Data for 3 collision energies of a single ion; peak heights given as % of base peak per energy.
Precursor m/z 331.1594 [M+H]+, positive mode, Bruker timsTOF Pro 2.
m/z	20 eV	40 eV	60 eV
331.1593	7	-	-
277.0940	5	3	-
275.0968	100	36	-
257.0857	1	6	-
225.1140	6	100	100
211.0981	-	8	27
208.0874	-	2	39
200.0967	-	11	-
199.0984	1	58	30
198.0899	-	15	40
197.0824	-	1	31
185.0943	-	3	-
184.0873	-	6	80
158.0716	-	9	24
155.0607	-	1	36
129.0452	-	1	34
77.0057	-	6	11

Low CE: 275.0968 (C13H15N4OS+) most intense. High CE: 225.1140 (C13H13N4+) most intense.
Q: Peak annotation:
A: 275.0968 C13H15N4OS+; 225.1140 C13H13N4+; 211.0981 C12H11N4+; 208.0874 C13H10N3+; 199.0984 C11H11N4+; 197.0824 C11H9N4+; 184.0873 C11H10N3+; 77.0057 C2H5OS+
Q: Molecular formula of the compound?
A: C17H22N4OS
Q: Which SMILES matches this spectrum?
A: Cc1cc2nc(NCCS(=O)C(C)(C)C)c3ccccc3n2n1
